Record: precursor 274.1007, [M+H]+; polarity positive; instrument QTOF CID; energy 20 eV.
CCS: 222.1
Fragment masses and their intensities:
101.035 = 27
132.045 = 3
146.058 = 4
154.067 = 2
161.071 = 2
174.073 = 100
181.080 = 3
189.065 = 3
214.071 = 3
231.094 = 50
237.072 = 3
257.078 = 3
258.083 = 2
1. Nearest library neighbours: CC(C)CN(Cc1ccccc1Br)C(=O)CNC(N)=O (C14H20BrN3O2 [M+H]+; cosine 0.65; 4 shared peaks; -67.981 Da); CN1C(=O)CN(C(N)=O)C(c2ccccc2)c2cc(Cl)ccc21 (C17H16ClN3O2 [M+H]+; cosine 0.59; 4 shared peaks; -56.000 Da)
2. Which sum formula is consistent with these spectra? C11H13F2N3O3
3. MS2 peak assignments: 231.094 C10H13F2N2O2+, 174.073 C8H10F2NO+, 101.035 C3H5N2O2+
4. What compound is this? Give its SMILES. Cc1c(NC(=O)CNC(N)=O)cccc1OC(F)F
